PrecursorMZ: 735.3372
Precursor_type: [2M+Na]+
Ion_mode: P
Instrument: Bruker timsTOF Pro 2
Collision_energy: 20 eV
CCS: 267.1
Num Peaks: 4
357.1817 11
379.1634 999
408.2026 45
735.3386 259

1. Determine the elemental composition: C20H24N2O4
2. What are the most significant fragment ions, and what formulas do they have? 379.1634 C20H24N2NaO4+
3. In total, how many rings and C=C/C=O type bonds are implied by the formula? 10
